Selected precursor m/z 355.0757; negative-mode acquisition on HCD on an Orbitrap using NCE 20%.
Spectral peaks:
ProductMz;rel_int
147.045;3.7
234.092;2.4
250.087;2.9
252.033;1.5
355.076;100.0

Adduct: [M-H]-
Neutral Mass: 356.0831
Precursor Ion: C18H15N2O4S-
Formula: C18H16N2O4S
Rdbe: 12
Groups: amide; sulfonamide; benzene ring
Smiles: CC(=O)NS(=O)(=O)c1ccc(-c2c(-c3ccccc3)noc2C)cc1
